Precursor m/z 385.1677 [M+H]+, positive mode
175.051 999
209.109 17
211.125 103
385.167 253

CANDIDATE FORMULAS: C20H21FN4O3 (+1.7 ppm), C19H25FO7 (+5.2 ppm), C16H30Cl2N2O4 (+5.6 ppm); 97 CHNOPSFCl formulas within 10 ppm
FORMULA: C20H21FN4O3
GROUPS: amide; methoxy; aniline nitrogen; benzene ring; piperazine; imidazole; aryl fluoride
SMILES: COc1cc(F)ccc1N1CCN(C(=O)c2ccc3[nH]c(=O)n(C)c3c2)CC1
INSTRUMENT: Bruker timsTOF Pro 2
COLLISION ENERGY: 20 eV
CCS: 200.1
